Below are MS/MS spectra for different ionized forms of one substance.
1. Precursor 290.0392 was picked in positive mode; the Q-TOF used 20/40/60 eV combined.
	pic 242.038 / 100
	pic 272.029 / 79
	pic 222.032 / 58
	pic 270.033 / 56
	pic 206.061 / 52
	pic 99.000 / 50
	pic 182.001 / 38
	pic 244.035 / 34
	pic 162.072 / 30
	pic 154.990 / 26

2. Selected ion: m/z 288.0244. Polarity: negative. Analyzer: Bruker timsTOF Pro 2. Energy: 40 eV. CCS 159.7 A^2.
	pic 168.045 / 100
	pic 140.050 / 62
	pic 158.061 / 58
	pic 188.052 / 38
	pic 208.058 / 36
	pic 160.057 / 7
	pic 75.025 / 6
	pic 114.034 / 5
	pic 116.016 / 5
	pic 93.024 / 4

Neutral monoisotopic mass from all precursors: 289.0319 from 290.0392 as [M+H]+, 289.0317 from 288.0244 as [M-H]-.
What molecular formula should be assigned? C12H10ClF2NO3. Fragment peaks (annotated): from the [M+H]+ precursor, 272.029 C12H9ClF2NO2+; 270.033 C12H10ClFNO3+; 242.038 C11H10ClFNO2+; 222.032 C11H9ClNO2+; 206.061 C11H9FNO2+. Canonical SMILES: CC1(C(=O)Nc2ccc(Cl)c(C(=O)O)c2)CC1(F)F.
